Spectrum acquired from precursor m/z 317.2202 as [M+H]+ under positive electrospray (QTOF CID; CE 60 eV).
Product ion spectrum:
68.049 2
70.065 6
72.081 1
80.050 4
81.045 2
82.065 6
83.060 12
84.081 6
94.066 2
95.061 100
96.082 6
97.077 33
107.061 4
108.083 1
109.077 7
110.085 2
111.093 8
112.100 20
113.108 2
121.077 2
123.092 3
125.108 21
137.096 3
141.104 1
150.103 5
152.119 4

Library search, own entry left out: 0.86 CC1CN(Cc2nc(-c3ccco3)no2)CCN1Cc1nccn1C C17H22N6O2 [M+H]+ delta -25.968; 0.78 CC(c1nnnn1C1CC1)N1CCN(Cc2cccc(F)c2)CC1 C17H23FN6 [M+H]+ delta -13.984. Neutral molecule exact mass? 316.2124. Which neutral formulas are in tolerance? C17H27F3N2 (+0.9 ppm), C15H24N8 (+1.7 ppm), C14H28N4O4 (+5.9 ppm); 9 CHNOPSFCl formulas within 10 ppm. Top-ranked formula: C15H24N8. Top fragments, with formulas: 125.108 C7H13N2+, 112.100 C6H12N2+, 97.077 C5H9N2+, 95.061 C5H7N2+, 83.060 C4H7N2+. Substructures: tertiary amine; piperazine; imidazole. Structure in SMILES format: CC1CN(Cc2nnnn2C2CC2)CCN1Cc1nccn1C.
